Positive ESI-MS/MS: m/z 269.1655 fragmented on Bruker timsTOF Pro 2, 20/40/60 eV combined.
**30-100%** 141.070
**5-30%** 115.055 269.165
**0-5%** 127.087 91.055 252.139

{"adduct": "[M+H]+", "neutral_mass": "268.1576", "candidate_formulas": "C14H21FN2O2 (-1.8 ppm), C17H20N2O (+2.5 ppm), C7H18F2N8O (+4.0 ppm); 13 CHNOPSFCl formulas within 10 ppm", "formula": "C17H20N2O", "smiles": "CC1CN(Cc2ccc3ccccc3c2)CC1C(N)=O"}
